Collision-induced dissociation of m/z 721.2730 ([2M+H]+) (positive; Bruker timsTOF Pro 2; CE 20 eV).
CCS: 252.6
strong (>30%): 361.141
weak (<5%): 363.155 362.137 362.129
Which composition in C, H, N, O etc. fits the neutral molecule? C19H16N6O2
Major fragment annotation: 361.141 C19H17N6O2+
